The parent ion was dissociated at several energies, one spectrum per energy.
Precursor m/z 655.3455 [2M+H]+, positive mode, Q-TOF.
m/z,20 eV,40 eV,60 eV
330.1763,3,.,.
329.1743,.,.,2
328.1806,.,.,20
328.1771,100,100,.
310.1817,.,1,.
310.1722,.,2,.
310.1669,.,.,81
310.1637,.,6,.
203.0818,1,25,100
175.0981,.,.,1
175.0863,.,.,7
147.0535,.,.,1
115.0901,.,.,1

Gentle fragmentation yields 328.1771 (C17H22N5O2+) as the main ion, while stronger fragmentation makes 203.0818 (C11H11N2O2+) the main ion.
fragments	328.1771 C17H22N5O2+; 310.1669 C17H20N5O+; 203.0818 C11H11N2O2+
formula	C17H21N5O2
smiles	c1cc(C(=O)Nc2cc(CCC)[nH]n2)cc(N2CCCNC2=O)c1
